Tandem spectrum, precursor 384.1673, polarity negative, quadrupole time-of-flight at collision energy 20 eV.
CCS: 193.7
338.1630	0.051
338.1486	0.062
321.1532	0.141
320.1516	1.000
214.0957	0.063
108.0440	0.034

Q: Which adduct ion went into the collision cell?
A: [M+HCOO]-
Q: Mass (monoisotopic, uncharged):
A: 339.1695
Q: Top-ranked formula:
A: C18H21N5O2
Q: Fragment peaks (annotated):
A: 338.1630 C18H20N5O2-, 320.1516 C18H18N5O-, 108.0440 C6H6NO-
Q: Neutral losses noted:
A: CH2O2 (formic acid from the adduct) to 338.1630
Q: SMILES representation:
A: Cc1cc(N2CCCC(O)(Cc3nc(C4CC4)no3)C2)c(C#N)cn1
